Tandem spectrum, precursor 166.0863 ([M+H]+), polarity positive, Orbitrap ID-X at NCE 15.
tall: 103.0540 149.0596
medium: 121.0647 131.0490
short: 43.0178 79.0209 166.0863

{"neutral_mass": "165.0790", "candidate_formulas": "C9H11NO2 (+0.3 ppm)", "formula": "C9H11NO2", "fragments": "149.0596 C9H9O2+, 131.0490 C9H7O+, 103.0540 C8H7+", "neutral_losses": "H3N (ammonia) to 149.0596", "class": "Organic acids and derivatives / Carboxylic acids and derivatives", "groups": "carboxylic acid; primary amine; benzene ring", "smiles": "OC(=O)C(C)(N)c1ccccc1"}
